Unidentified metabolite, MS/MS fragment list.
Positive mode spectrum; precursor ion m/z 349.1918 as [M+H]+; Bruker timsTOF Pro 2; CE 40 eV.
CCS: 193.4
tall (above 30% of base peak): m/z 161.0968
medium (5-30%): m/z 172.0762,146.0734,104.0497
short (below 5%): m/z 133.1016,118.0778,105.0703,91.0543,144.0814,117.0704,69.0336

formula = C22H24N2O2
name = 4-tert-butyl-N-[2-(2-phenyl-1,3-oxazol-4-yl)ethyl]benzamide
smiles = CC(C)(C)c1ccc(C(=O)NCCc2coc(-c3ccccc3)n2)cc1
